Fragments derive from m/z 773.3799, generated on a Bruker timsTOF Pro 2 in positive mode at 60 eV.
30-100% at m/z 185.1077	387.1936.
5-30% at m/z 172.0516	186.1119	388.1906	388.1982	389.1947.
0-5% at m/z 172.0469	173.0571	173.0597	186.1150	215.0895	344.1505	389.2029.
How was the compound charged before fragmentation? [2M+H]+
What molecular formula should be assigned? C22H22N6O
Structure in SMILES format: Cc1nn(-c2ccccc2)c(C)c1CN(C)C(=O)c1ccc(-n2cncn2)cc1
Which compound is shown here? N-[(3,5-dimethyl-1-phenyl-1H-pyrazol-4-yl)methyl]-N-methyl-4-(1H-1,2,4-triazol-1-yl)benzamide
